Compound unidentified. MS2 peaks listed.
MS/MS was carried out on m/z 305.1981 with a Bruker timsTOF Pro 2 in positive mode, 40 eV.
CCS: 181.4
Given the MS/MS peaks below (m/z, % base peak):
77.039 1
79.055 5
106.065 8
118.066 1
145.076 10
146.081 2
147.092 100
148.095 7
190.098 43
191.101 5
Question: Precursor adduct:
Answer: [M+H]+
Question: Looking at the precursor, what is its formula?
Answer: C16H25N4O2+
Question: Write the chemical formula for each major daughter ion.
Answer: 190.098 C10H12N3O+, 147.092 C9H11N2+, 145.076 C9H9N2+, 106.065 C7H8N+, 79.055 C6H7+
Question: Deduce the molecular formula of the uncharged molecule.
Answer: C16H24N4O2
Question: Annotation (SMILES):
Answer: O=C(NC1CCc2nc(C)ncc2C1)N1CC(OC(C)C)C1
